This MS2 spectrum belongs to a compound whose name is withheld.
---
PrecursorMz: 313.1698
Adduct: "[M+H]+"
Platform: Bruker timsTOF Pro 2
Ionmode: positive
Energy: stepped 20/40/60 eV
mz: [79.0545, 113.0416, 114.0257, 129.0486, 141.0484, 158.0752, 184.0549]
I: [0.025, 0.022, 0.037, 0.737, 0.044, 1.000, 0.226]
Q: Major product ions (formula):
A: 184.0549 C7H10N3OS+, 158.0752 C6H12N3S+, 141.0484 C6H9N2S+, 129.0486 C5H9N2S+, 114.0257 C4H6N2S+
Q: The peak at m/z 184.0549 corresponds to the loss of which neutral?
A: C7H15NO
Q: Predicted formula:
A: C14H24N4O2S
Q: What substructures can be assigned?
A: urea
Q: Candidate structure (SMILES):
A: c1(CNC(=O)NC(C)C2CCOCC2)nnc(C(C)C)s1
